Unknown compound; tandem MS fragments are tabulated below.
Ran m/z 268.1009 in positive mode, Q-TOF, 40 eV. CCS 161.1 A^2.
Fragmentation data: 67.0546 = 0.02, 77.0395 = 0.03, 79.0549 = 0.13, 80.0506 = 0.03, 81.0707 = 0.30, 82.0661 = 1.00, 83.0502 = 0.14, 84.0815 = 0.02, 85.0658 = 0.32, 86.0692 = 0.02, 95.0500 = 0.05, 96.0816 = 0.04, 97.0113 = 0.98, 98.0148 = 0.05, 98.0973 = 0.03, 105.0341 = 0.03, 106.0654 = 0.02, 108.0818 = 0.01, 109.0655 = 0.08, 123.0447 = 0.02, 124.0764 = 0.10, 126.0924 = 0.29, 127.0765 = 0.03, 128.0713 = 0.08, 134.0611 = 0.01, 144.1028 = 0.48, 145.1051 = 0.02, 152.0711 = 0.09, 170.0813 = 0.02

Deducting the [M+H]+ adduct from the precursor gives 268.1009 - 1.0073 = 267.0936 Da.
17 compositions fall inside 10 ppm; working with C13H17NO3S (+2.7 ppm; RDBE 6).
With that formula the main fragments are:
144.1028 C7H14NO2+, loss of C6H4OS
126.0924 C7H12NO+, loss of C6H6O2S
97.0113 C5H5S+, loss of C8H13NO3
85.0658 C5H9O+, loss of C8H9NO2S
83.0502 C5H7O+, loss of C8H11NO2S
82.0661 C5H8N+, loss of C8H10O3S
81.0707 C6H9+, loss of C7H9NO3S
Substructures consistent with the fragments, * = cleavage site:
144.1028 *N1CCC(CC(=O)O)CC1
97.0113 *Cc1ccsc1
82.0661 *C1CCN(*)CC1
Thus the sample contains 2-{1-[2-(thiophen-3-yl)acetyl]piperidin-4-yl}acetic acid (C13H17NO3S), drawn as C1(CC(=O)O)CCN(C(=O)Cc2ccsc2)CC1.
